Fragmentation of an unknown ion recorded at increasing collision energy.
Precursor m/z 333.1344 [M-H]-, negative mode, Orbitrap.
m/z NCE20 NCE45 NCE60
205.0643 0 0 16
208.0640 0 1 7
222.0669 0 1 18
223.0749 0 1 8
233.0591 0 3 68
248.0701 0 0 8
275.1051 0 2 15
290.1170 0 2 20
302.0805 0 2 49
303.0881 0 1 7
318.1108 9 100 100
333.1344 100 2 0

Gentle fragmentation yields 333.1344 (C19H17N4O2-) as the main ion, while stronger fragmentation makes 318.1108 (C18H14N4O2-) the main ion.
Q: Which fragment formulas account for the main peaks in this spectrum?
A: 318.1108 C18H14N4O2-, 302.0805 C17H10N4O2-, 205.0643 C13H7N3-
Q: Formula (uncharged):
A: C19H18N4O2
Q: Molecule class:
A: Organoheterocyclic compounds > Benzimidazoles > Phenylbenzimidazoles
Q: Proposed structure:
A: COc1ccc(-c2nc3ccc(C4=NNC(=O)CC4C)cc3[nH]2)cc1
Q: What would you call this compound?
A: pimobendan
